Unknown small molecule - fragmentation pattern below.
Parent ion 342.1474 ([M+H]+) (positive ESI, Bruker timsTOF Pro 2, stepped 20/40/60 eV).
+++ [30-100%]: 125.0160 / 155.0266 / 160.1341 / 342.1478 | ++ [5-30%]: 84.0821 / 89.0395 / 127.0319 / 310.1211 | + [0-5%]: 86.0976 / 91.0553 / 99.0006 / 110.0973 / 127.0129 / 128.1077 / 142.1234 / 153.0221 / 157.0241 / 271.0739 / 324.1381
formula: C17H24ClNO4
name: 2-(2-chloro-6-methoxyphenyl)-1-[6-(methoxymethyl)-2,2-dimethylmorpholin-4-yl]ethan-1-one
smiles: COCC1CN(C(=O)Cc2c(Cl)cccc2OC)CC(C)(C)O1
